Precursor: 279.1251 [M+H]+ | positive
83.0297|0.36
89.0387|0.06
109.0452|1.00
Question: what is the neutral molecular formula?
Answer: C13H15FN4O2
Question: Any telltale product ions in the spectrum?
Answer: 109.0452 = fluorobenzyl
Question: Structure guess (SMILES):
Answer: c1(=O)n(C)cnn1CC(=O)N(C)Cc1ccc(F)cc1
Question: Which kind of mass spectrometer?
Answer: Bruker timsTOF Pro 2
Question: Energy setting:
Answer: 60 eV
Question: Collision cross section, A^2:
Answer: 161.9
